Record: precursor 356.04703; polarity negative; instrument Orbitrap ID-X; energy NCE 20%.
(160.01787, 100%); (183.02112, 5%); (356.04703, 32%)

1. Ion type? [M-H]-
2. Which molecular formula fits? C14H16ClN3O4S
3. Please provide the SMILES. Cn1cnc(S(=O)(=O)NCC(Cc2ccccc2Cl)C(=O)O)c1
